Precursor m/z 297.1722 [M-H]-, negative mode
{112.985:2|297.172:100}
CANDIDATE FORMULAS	C17H22N4O (+0.4 ppm), C9H24ClFN8 (-0.6 ppm), C13H27FO6 (+1.0 ppm), C14H23FN4O2 (-3.4 ppm), C16H26O5 (+4.9 ppm); 8 CHNOPSFCl formulas within 5 ppm
FORMULA	C17H22N4O
INSTRUMENT	Orbitrap ID-X
COLLISION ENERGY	NCE 20%
